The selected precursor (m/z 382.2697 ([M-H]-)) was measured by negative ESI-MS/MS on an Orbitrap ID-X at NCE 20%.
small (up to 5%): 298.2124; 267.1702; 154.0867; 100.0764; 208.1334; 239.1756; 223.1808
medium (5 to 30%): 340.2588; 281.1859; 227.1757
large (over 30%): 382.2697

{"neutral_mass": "383.2784", "candidate_formulas": "C13H34FN9O3 (+0.3 ppm), C20H40ClF2NO (+0.9 ppm), C15H38ClN7O2 (-1.5 ppm), C16H33N9O2 (+3.3 ppm), C20H37N3O4 (-3.7 ppm); 11 CHNOPSFCl formulas within 5 ppm", "formula": "C20H37N3O4", "precursor_ion": "C20H36N3O4-", "fragments": "340.2588 C18H34N3O3-; 298.2124 C15H28N3O3-; 281.1859 C15H25N2O3-; 227.1757 C12H23N2O2-", "class": "Amino acids, peptides, and analogues", "groups": "amide; aldehyde", "smiles": "N(C(=O)C(CC(C)C)NC(=O)C(CC(C)C)NC(C)=O)C(C=O)CCCC", "name": "Calpain inhibitor I"}
